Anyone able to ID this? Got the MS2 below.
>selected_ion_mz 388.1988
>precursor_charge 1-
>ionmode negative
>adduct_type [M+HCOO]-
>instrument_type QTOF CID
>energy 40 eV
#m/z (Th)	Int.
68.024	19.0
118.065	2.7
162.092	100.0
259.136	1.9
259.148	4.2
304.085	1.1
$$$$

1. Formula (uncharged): C18H25N5O2
2. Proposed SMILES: Cc1cccc(CNC(=O)CN2CCCC(O)(Cn3ccnn3)C2)c1
